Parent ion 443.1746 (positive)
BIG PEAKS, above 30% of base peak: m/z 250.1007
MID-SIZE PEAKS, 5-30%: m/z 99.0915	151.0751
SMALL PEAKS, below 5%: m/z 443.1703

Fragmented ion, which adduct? [M+H]+. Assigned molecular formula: C22H26N4O4S. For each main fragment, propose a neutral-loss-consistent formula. 250.1007 C12H16N3OS+, 151.0751 C9H11O2+, 99.0915 C5H11N2+. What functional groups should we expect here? methoxy; tertiary amine; urea; benzene ring; piperazine; furan; thiazole. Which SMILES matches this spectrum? COc1ccc(CNC(=O)N2CCN(Cc3nc(-c4ccco4)cs3)CC2)cc1OC. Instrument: Orbitrap ID-X. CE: NCE 20.
